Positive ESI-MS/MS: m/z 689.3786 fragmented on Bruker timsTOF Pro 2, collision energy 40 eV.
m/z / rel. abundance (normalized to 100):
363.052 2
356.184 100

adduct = [2M+Na]+
formula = C19H27NO4
